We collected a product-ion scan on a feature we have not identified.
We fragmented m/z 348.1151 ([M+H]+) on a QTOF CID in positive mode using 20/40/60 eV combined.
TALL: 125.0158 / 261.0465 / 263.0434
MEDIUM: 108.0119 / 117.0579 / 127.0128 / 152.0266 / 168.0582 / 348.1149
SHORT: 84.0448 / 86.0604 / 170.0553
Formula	C14H22ClN3O3S
Smiles	CN(C)C(CNS(=O)(=O)N1CCOCC1)c1ccccc1Cl
